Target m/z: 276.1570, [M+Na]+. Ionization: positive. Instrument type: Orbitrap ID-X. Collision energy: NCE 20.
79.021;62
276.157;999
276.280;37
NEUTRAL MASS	253.1678
FORMULA	C14H23NO3
